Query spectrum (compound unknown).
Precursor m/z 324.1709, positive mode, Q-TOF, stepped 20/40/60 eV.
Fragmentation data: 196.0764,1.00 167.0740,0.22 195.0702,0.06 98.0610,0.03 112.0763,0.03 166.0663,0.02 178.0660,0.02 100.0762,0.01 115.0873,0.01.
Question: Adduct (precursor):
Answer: [M+H]+
Question: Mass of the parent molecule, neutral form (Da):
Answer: 323.1634
Question: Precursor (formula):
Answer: C19H22N3O2+
Question: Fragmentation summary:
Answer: 196.0764 C13H10NO+; 195.0702 C13H9NO+; 167.0740 C12H9N+
Question: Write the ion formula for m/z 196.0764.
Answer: C13H10NO+
Question: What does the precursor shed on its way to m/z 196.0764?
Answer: C6H12N2O
Question: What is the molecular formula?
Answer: C19H21N3O2
Question: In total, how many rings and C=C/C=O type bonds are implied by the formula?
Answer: 11
Question: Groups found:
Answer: amide; secondary amine; aniline nitrogen; benzene ring
Question: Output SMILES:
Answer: O=C(NC1COC2(CNC2)C1)c1ccccc1Nc1ccccc1
